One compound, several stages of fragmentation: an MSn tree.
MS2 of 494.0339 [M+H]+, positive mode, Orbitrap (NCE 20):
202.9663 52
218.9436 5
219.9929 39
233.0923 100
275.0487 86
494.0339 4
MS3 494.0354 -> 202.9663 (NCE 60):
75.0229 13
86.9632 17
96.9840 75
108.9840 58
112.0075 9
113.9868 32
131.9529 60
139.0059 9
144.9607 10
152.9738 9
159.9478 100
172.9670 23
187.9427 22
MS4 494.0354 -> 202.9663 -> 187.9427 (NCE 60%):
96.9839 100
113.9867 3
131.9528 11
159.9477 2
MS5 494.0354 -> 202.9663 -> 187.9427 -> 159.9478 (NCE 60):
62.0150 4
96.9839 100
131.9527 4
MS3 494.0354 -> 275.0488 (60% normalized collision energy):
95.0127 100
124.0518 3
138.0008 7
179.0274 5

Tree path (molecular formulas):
C21H18Cl2N3O5S+ -(C13H13N3O3S)-> C8H5Cl2O2+ -(CH3)-> C7H2Cl2O2+ -(CO)-> C6H2Cl2O+
C21H18Cl2N3O5S+ -(C8H7Cl2NO2)-> C13H11N2O3S+
What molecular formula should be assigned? C21H17Cl2N3O5S
Canonical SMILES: COc1ccc(NC(=O)c2ccco2)cc1NC(=S)NC(=O)c1cc(Cl)cc(Cl)c1OC
Compound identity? N-[3-({[(3,5-dichloro-2-methoxybenzoyl)amino]carbothioyl}amino)-4-methoxyphenyl]-2-furamide
